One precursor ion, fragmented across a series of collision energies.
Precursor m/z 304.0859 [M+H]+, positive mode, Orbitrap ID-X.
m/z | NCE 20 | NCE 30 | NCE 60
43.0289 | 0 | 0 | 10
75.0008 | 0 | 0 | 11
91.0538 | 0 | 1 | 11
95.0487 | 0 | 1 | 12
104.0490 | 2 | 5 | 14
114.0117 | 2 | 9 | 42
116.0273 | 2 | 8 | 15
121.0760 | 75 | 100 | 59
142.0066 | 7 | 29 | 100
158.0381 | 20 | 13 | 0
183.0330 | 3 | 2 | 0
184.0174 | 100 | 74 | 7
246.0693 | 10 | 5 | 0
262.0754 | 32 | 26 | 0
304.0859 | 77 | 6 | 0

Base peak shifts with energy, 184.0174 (C6H6N3O2S+) first, then 142.0066 (C4H4N3OS+) at the top of the ramp.
Write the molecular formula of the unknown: C13H13N5O2S
Identify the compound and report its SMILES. CC(=O)Nc1nnc(CC(=O)NN=Cc2ccccc2)s1
